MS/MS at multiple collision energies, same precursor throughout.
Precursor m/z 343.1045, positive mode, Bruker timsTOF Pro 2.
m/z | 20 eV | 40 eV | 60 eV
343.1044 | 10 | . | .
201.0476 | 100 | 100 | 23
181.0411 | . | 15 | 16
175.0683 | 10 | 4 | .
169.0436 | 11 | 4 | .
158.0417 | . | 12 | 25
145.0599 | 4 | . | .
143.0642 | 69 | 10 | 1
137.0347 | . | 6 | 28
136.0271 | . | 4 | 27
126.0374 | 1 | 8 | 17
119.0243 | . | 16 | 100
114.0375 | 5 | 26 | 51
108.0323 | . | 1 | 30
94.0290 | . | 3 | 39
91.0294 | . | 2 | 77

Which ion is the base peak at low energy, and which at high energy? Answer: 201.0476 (C8H7F2N2O2+) and 119.0243 (C6H3N2O+), respectively.
Question: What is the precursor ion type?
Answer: [M+H]+
Question: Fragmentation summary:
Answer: 201.0476 C8H7F2N2O2+, 181.0411 C8H6FN2O2+, 158.0417 C7H6F2NO+, 143.0642 C6H11N2S+, 137.0347 C6H5N2O2+, 136.0271 C6H4N2O2+, 126.0374 C6H8NS+, 119.0243 C6H3N2O+
Question: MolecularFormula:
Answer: C14H16F2N4O2S
Question: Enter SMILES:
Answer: C(C)(CNC(=O)Nc1cccc(OCC(F)F)n1)c1nccs1
